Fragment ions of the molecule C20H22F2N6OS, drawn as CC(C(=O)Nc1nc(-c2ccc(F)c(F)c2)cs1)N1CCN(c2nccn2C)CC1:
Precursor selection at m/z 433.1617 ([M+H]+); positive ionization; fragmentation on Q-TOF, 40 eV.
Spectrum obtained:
strong (>30%): 193.145 [C10H17N4+] 124.088 98.072 [C4H8N3+] 96.082 [C6H10N+]
medium (5-30%): 150.103 [C8H12N3+]
weak (<5%): 138.092 122.072 [C6H8N3+] 94.066 433.162 [C20H23F2N6OS+] 221.140 [C11H17N4O+]
